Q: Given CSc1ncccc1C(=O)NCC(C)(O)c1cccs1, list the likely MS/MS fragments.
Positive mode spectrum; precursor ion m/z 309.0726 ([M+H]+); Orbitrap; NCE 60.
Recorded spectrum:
strong (>30%): 96.044 124.021 [C6H6NS+] 152.016 [C7H6NOS+]
medium (5-30%): 78.033 [C5H4N+] 80.049 [C5H6N+] 97.010 [C5H5S+]
weak (<5%): 44.979 [CHS+] 65.038 122.006 [C6H4NS+] 170.955
